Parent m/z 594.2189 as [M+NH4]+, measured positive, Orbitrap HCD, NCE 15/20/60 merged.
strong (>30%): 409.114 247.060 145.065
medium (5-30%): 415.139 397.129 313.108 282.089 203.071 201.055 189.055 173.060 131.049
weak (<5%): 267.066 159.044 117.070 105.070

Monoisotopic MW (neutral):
576.1843
Determine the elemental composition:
C28H32O13
What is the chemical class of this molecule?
Lignans, neolignans and related compounds > Lignan glycosides
Natural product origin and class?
Shikimates and Phenylpropanoids / Lignans / Arylnaphthalene and aryltetralin lignans
Tentative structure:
c1(C2c3cc4c(c(OC5OC(CO)C(O)C(O)C5O)c3CC3COC(=O)C32)OCO4)cc(OC)c(OC)c(OC)c1
Compound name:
(-)-beta-Peltatin-5-o-beta-D-glucopyranoside
From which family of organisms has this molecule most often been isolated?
Berberidaceae
